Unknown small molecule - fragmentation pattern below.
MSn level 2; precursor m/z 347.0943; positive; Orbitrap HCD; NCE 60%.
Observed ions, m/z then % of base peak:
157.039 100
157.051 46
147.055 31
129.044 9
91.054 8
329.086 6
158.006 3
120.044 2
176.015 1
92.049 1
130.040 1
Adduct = [M+H]+
Fragments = 329.086 C19H13N4S+; 158.006 C9H4NS+; 157.039 C9H5N2O+; 129.044 C8H5N2+
Formula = C19H14N4OS
Groups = amide; benzene ring; thiazole
Smiles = Cc1nc(-c2ccccc2NC(=O)c2ccc3nccnc3c2)cs1
